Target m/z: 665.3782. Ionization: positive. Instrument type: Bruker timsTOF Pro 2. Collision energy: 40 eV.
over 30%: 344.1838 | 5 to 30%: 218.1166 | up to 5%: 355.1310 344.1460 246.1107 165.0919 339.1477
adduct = [2M+Na]+
formula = C18H27NO4
smiles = COc1cc(C)c(CN(C)C(=O)C2(O)CCCCC2)cc1OC
